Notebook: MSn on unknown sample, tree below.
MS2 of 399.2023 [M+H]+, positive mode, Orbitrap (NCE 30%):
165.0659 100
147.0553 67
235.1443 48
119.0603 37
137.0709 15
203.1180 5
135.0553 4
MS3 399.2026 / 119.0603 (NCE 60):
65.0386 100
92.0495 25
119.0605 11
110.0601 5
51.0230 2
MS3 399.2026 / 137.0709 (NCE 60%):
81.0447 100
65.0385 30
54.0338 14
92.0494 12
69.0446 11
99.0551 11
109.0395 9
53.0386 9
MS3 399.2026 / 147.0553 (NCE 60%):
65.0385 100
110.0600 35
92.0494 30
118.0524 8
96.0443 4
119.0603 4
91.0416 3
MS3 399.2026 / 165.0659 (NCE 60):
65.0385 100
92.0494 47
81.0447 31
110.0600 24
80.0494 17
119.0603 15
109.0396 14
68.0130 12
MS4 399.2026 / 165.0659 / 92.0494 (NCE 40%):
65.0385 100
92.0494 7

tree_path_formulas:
C21H27N4O4+, minus C14H20N2O4 gives C7H7N2+
C21H27N4O4+, minus C14H18N2O3 gives C7H9N2O+
C21H27N4O4+, minus C13H20N2O3 gives C8H7N2O+
C21H27N4O4+, minus C13H18N2O2 gives C8H9N2O2+, minus C2H3NO2 gives C6H6N+
Formula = C21H26N4O4
Smiles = c1cc(N2CCN(C(=O)c3cn[nH]c3C3CCCO3)C(C)C2)ccc1C(=O)OC
